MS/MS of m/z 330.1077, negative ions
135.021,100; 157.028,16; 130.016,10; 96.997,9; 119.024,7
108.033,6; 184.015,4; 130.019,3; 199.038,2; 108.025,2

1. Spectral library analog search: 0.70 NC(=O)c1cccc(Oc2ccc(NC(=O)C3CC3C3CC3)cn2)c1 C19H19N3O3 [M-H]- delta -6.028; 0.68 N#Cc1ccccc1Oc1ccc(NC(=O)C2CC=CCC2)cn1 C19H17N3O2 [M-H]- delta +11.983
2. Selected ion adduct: [M-H]-
3. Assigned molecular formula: C14H16F3N3O3
4. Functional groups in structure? amide; pyridine; trifluoromethyl
5. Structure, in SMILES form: CC(C)CN(CC(F)(F)F)C(=O)Cn1c(=O)oc2cccnc21
6. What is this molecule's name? N-(2-methylpropyl)-2-{2-oxo-2H,3H-[1,3]oxazolo[4,5-b]pyridin-3-yl}-N-(2,2,2-trifluoroethyl)acetamide
7. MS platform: Bruker timsTOF Pro 2
8. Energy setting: 60 eV
9. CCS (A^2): 170.3
